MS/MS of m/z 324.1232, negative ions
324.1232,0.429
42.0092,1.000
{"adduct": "[M-H]-", "candidate_formulas": "C14H20ClN5O2 (-0.2 ppm), C11H23N3O6S (-0.9 ppm), C9H20ClF4N5O (+3.8 ppm), C12H19N7O2S (-5.0 ppm); 25 CHNOPSFCl formulas within 5 ppm", "formula": "C14H20ClN5O2", "smiles": "CCCCn1nnnc1NCc1cc(Cl)c(OC)c(OC)c1", "instrument": "Orbitrap ID-X", "collision_energy": "stepped or merged NCE 15/20/30/60"}
